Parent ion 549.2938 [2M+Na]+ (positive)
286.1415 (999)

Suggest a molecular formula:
C15H21NO3
Instrument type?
Bruker timsTOF Pro 2
Collision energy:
20 eV
CCS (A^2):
284.1
